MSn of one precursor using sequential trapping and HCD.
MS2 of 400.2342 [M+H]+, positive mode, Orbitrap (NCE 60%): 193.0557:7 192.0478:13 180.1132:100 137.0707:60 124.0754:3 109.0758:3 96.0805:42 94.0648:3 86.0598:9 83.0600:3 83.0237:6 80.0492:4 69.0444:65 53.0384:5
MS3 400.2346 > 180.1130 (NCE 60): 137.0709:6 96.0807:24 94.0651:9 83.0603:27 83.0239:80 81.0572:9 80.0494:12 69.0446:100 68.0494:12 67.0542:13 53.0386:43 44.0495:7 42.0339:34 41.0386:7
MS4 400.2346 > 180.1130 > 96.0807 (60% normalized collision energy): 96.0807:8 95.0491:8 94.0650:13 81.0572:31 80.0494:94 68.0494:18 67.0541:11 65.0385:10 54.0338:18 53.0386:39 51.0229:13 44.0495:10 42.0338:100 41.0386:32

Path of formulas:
C21H30N5O3+ -(C12H16N2O2)-> C9H14N3O+ -(C3H4N2O)-> C6H10N+
{"formula": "C21H29N5O3", "smiles": "Cc1noc(C2CCN(CC(=O)Nc3ccccc3C(=O)NCC(C)C)CC2)n1"}
